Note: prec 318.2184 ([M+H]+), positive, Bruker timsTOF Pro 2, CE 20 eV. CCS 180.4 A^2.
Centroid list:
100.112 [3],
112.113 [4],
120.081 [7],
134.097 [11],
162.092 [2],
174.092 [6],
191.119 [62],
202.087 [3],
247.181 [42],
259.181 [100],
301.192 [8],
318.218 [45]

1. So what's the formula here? C18H27N3O2
2. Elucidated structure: Cc1cccc(N(CCC(N)=O)CC(=O)N2CCC(C)CC2)c1
